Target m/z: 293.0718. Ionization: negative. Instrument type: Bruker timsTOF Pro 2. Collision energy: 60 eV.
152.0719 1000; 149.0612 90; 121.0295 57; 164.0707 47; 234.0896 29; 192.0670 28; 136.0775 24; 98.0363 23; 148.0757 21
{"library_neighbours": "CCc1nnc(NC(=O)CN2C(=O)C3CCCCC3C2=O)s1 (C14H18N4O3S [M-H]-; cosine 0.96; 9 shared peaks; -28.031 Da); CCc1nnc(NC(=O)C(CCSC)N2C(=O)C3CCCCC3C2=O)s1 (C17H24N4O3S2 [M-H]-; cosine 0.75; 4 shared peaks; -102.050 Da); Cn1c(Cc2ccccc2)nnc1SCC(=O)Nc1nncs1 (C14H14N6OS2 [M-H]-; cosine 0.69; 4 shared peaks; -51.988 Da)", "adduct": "[M-H]-", "neutral_mass": "294.0787", "formula": "C12H14N4O3S", "groups": "amide, imide", "smiles": "O=C(CN1C(=O)C2CCCCC2C1=O)Nc1nncs1"}
